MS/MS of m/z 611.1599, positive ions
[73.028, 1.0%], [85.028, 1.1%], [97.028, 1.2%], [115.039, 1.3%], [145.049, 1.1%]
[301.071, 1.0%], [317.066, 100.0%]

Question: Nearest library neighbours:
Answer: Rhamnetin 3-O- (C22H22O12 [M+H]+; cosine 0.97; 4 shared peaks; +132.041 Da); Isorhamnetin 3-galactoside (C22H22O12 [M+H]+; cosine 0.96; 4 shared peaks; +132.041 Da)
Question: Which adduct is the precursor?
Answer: [M+H]+
Question: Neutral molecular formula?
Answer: C27H30O16
Question: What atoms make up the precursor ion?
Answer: C27H31O16+
Question: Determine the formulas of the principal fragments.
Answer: 317.066 C16H13O7+
Question: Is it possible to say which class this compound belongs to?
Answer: Flavonoid glycosides
Question: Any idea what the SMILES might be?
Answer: COc1cc(O)c2c(=O)c(OC3OC(CO)C(O)C(O)C3OC3OCC(O)C(O)C3O)c(-c3ccc(O)c(O)c3)oc2c1
Question: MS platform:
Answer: Orbitrap ID-X
Question: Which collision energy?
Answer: NCE 20
